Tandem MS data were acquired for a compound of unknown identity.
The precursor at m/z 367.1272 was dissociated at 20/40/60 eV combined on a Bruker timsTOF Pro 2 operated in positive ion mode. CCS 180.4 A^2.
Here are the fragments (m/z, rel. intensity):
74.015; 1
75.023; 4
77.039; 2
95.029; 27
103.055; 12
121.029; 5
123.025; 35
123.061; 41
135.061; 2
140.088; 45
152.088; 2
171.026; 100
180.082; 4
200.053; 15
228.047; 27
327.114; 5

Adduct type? [M+H]+. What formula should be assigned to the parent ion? C18H18F3N2O3+. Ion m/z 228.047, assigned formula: C10H8F2NO3+. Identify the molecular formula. C18H17F3N2O3. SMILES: O=C(CNC(=O)c1ccccc1OC(F)F)NCCc1ccccc1F.
